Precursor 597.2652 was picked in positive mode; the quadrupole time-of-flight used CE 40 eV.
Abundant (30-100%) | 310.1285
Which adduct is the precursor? [2M+Na]+
Formula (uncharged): C14H17N5O2
Calculated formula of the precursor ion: C28H34N10NaO4+
Fragment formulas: 310.1285 C14H17N5NaO2+
